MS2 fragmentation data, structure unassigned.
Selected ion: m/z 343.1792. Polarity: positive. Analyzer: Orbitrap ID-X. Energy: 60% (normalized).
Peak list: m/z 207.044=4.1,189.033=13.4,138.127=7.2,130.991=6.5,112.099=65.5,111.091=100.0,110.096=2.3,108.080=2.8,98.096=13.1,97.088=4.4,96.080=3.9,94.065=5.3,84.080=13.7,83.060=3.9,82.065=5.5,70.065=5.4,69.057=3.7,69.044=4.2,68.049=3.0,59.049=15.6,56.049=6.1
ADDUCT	[M+H]+
FORMULA	C15H26N4O3S
SMILES	COCCn1cc(S(=O)(=O)N2CC(N3CCCC3)CC2C)cn1
